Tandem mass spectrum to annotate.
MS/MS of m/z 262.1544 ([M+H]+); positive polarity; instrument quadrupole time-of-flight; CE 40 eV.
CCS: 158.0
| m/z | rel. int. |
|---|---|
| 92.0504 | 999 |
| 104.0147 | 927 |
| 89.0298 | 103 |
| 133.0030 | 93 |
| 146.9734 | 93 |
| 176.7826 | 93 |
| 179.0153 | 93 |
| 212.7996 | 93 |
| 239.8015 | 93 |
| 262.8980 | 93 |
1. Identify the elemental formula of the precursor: C14H20N3O2+
2. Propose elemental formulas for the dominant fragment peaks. 104.0147 C6H2NO+, 92.0504 C6H6N+
3. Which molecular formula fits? C14H19N3O2
4. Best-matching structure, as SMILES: CC(N(C)C(=O)c1cccc(C(N)=O)n1)C1(C)CC1
